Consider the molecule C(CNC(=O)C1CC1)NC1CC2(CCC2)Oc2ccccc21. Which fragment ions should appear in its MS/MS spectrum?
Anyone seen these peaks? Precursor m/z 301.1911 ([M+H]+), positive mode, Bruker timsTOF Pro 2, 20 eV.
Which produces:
strong (>30%): 173.0968 [C12H13O+]
medium (5-30%): 112.0767 [C6H10NO+] 129.1031 [C6H13N2O+] 131.0502 [C9H7O+] 145.1020 [C11H13+]
weak (<5%): 91.0556 [C7H7+] 107.0502 [C7H7O+]
CCS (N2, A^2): 175.2
